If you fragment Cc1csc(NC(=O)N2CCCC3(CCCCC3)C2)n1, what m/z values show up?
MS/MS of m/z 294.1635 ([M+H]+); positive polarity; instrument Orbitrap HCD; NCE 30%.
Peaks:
minor, below 5%	81.070,100.076,163.112
intermediate, 5-30%	86.060,95.085,294.164
dominant, above 30% of base peak	141.012,154.159,180.138
